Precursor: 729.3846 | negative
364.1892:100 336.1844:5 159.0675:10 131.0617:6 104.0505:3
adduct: [2M-H]-
neutral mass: 365.1964
formula: C19H23N7O
smiles: Cn1nc(C2CCCCC2)cc1NC(=O)Cc1ccc(-n2cnnn2)cc1
instrument: Bruker timsTOF Pro 2
collision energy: stepped 20/40/60 eV
ccs: 278.0
